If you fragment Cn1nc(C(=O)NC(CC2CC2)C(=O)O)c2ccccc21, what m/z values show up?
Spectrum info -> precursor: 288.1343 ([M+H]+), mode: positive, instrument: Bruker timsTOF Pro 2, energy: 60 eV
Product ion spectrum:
m/z	77.0394	90.0345	102.0346	103.0424	104.0502	129.0461	131.0615	159.0564
I	50	4	4	2	44	8	10	100
ion	C6H5+	C6H4N+	C7H4N+	C7H5N+	C7H6N+	C8H5N2+	C8H7N2+	C9H7N2O+
Ion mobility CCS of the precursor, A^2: 165.2
